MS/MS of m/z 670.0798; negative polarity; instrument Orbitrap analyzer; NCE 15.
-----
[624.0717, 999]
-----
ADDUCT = [M+HCOO]-
FORMULA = C26H17ClF9N3O3
FRAGMENTS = 624.0717 C26H16ClF9N3O3-
NAME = Afoxolaner
SMILES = C(F)(F)(F)CNC(=O)CNC(=O)c1ccc(C2=NOC(c3cc(Cl)cc(C(F)(F)F)c3)(C(F)(F)F)C2)c2ccccc12
